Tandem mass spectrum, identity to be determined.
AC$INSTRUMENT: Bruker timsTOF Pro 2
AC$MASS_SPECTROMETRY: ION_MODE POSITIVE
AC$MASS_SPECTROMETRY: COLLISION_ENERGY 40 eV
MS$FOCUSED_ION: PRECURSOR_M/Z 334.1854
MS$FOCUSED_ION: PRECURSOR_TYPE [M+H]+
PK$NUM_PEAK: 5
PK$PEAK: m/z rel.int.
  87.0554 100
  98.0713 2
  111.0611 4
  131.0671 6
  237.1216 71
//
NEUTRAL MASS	333.1776
FRAGMENTS	237.1216 C10H16F3N2O+, 131.0671 C7H9F2+, 87.0554 C3H7N2O+
FORMULA	C14H22F3N5O
SMILES	CCc1nncn1CCNC(=O)NC1CCCC(C(F)(F)F)C1
